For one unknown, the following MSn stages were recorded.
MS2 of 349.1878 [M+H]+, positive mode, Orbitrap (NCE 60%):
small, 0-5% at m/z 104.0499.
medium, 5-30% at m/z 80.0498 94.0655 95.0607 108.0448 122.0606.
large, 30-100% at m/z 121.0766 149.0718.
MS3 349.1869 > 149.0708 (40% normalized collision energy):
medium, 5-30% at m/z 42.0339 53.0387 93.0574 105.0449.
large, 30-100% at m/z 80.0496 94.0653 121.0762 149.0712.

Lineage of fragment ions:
C17H25N4O4+ -(C9H16N2O3)-> C8H9N2O+
What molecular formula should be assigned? C17H24N4O4. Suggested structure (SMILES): CN(CC(=O)N1CCCC(C(=O)O)C1)C(=O)C1CC1c1cnn(C)c1.
